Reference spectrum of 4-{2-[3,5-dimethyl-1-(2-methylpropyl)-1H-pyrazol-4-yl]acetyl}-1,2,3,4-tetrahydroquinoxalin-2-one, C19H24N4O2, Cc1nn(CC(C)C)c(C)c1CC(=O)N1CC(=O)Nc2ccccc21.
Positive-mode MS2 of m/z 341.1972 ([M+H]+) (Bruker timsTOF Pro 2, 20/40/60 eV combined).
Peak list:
m/e	INTENSITY	label
68.050	3
109.076	90	C6H9N2+
121.077	5	C7H9N2+
137.071	9	C7H9N2O+
149.072	3	C8H9N2O+
165.139	27	C10H17N2+
285.134	9	C15H17N4O2+
341.198	100	C19H25N4O2+
CCS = 185.3
